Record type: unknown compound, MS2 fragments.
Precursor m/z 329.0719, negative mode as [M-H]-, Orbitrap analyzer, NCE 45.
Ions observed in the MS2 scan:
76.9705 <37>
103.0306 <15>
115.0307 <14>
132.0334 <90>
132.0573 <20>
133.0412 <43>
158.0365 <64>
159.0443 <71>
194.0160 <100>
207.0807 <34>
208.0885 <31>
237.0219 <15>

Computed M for [M-H]-: 329.0719 + 1.0073 = 330.0792
For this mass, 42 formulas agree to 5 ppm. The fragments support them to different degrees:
C15H14N4O3S +1.6 ppm, 100%
C12H15FN4O4S -1.9 ppm, 85%
C12H12F6N2O2 -3.4 ppm, 78%
C10H15ClN8OS +4.2 ppm, 81%
C9H15N8O2PS +4.7 ppm, 100%
Parsimony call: C15H14N4O3S (+1.6 ppm, RDBE 11) beats C9H15N8O2PS, which covers the fragments equally but needs more heteroatom kinds.
Fragments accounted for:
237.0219 C9H7N3O3S-, loss of C6H6N
208.0885 C13H10N3-, loss of C2H3NO3S
158.0365 C8H4N3O-, loss of C7H9NO2S
132.0573 C7H6N3-, loss of C8H7NO3S
76.9705 CHO2S-, loss of C14H12N4O
Each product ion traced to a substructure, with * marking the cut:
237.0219 *c1noc(-c2ccc(NS(C)(=O)=O)cc2)n1
158.0365 *c1nc(Cc2cccnc2)no1
76.9705 *S(C)(=O)=O
On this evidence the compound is N-(4-{3-[(pyridin-3-yl)methyl]-1,2,4-oxadiazol-5-yl}phenyl)methanesulfonamide (C15H14N4O3S), SMILES CS(=O)(=O)Nc1ccc(-c2nc(Cc3cccnc3)no2)cc1.
Caveat: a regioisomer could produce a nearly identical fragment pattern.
